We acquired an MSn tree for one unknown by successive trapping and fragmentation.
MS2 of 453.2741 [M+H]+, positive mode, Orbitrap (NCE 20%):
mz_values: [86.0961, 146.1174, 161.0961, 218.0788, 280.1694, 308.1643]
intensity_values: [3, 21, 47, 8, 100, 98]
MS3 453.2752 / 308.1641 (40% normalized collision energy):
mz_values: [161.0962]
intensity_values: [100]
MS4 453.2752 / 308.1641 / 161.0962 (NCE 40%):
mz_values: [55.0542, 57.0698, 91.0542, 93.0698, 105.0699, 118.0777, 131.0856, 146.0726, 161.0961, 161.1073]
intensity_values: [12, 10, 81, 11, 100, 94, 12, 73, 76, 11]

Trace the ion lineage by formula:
C27H37N2O4+, minus C7H15NO2 gives C20H22NO2+, minus C9H9NO gives C11H13O+
FORMULA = C27H36N2O4
SMILES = C(c1ccccc1)C(NC(=O)c1ccc(C(C)(C)C)cc1)C(=O)NC(CC(C)C)C(=O)OC
